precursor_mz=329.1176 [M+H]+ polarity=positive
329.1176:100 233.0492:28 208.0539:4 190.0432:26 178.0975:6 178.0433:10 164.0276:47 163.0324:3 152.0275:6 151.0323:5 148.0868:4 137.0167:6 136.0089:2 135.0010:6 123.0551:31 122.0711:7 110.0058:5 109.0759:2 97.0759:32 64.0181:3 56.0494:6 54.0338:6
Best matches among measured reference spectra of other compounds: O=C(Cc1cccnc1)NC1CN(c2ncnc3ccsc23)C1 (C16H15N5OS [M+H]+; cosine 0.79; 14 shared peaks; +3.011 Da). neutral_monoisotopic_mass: 328.1106. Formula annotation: C15H16N6OS. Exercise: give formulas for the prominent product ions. 233.0492 C10H9N4OS+, 190.0432 C9H8N3S+, 164.0276 C7H6N3S+, 123.0551 C6H7N2O+, 97.0759 C5H9N2+. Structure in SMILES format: Cc1cc(C(=O)NC2CN(c3ncnc4ccsc34)C2)n(C)n1. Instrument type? Orbitrap ID-X, MSn scans merged into one pseudo-MS2. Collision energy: stepped or merged NCE 20/40/45/60.
